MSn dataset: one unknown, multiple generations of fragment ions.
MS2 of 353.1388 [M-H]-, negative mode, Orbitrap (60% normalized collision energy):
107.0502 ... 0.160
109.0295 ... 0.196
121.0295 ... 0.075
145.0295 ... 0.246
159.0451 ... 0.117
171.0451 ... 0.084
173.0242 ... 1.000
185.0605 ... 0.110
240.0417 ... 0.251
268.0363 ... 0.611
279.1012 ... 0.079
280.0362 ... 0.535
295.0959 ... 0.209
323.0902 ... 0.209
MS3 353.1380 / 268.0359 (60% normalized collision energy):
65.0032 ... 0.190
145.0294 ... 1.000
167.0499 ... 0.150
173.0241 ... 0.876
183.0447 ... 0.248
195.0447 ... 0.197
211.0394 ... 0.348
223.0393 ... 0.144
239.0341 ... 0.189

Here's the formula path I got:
C21H21O5-, minus C6H13 gives C15H8O5-
Molecular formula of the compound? C21H22O5. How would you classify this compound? Phenylpropanoids and polyketides / 2-arylbenzofuran flavonoids. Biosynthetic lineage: Shikimates and Phenylpropanoids; Isoflavonoids. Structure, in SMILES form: COc1cc2oc(-c3ccc(O)cc3O)cc2c(OC)c1CC=C(C)C. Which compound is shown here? Gancaonin I. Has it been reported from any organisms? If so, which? Glycyrrhiza uralensis.
